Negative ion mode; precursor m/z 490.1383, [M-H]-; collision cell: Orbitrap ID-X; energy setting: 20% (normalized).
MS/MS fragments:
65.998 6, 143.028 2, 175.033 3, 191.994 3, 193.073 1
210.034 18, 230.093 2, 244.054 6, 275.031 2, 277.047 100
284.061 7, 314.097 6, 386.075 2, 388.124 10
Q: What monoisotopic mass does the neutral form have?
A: 491.1450
Q: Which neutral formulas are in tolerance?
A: C23H26ClN3O7 (-0.7 ppm), C25H25N5O2S2 (+1.2 ppm), C16H29Cl2F2N7O2S (+1.5 ppm), C23H22N7O4P (-3.1 ppm), C13H27ClFN9O6S (-4.4 ppm); 175 CHNOPSFCl formulas within 5 ppm
Q: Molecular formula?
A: C25H25N5O2S2
Q: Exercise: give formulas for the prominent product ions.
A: 314.097 C16H16N3O2S-, 277.047 C13H13N2OS2-, 244.054 C12H10N3OS-, 210.034 C8H8N3O2S-
Q: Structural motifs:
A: amide, thioether, benzene ring, thiazole, pyrimidine
Q: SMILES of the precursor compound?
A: CCC(Sc1nc(=O)cc(N)n1CCc1ccccc1)C(=O)Nc1nc(-c2ccccc2)cs1
